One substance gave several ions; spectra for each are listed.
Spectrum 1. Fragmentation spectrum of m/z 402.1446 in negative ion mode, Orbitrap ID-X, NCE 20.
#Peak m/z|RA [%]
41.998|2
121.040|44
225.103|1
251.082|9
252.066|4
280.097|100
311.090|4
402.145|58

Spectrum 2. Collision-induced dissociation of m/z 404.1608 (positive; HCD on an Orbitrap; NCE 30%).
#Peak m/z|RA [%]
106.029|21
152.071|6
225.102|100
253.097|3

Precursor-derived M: 403.1519 from 402.1446 as [M-H]-; 403.1535 from 404.1608 as [M+H]+.
Anyone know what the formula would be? C23H21N3O4. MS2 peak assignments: from the [M-H]- precursor, 311.090 C16H13N3O4-; 280.097 C17H14NO3-; 252.066 C15H10NO3-; 251.082 C15H11N2O2-; 121.040 C6H5N2O-. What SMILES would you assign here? c1cc2c(cc1NC(=O)C(Cc1ccccc1)NC(=O)c1cccnc1)OCCO2.
